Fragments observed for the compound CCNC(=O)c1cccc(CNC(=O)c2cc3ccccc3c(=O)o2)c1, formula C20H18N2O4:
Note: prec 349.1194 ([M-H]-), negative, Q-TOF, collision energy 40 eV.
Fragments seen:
> 101.040:100
> 104.049:2
> 132.045:12
> 145.029:9
> 175.088:6
> 203.084:33
CCS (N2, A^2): 189.0
